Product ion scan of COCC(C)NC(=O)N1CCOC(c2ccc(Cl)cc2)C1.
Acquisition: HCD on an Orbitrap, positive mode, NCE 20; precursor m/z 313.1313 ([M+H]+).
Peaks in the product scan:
58.0650 2 C3H8N+
70.0287 2 C3H4NO+
72.0443 4 C3H6NO+
90.0912 3 C4H12NO+
198.0680 100 C10H13ClNO+
224.0474 17 C11H11ClNO2+
281.1053 27 C14H18ClN2O2+
313.1315 28 C15H22ClN2O3+
